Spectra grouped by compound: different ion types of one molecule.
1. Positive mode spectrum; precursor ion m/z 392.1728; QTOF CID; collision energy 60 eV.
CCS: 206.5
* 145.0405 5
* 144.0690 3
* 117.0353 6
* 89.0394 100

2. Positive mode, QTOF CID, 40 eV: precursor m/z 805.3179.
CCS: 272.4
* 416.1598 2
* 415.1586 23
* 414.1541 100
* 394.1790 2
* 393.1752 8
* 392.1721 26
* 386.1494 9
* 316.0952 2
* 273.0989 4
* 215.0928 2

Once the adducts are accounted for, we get 391.1655 from 392.1728 as [M+H]+, 391.1643 from 805.3179 as [2M+Na]+.
formula: C21H21N5O3
fragments: from the [2M+Na]+ precursor, 414.1541 C21H21N5NaO3+, 273.0989 C13H13N4O3+
smiles: c1(-c2cccc(C(=O)OC(C)C)c2)nnn(CC(=O)N2CCc3ccccc32)n1
